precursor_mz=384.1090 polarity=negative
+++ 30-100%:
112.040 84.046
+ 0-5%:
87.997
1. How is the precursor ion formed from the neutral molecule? [M+HCOO]-
2. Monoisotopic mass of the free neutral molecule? 339.1098
3. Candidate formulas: C10H19F2N7S2 (-1.0 ppm), C14H18ClN5O3 (+2.9 ppm), C7H20F3N7OS2 (-4.4 ppm); 71 CHNOPSFCl formulas within 10 ppm
4. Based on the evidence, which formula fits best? C14H18ClN5O3
5. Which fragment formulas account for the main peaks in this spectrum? 112.040 C5H6NO2-; 84.046 C4H6NO-
6. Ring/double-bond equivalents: 8
7. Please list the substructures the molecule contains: amide; lactam; pyrazole; aryl chloride
8. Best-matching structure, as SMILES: CNC(=O)C1CC(=O)N(C2CN(C(=O)c3c(Cl)cnn3C)C2)C1
9. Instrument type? Bruker timsTOF Pro 2
10. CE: 60 eV
11. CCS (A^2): 185.6
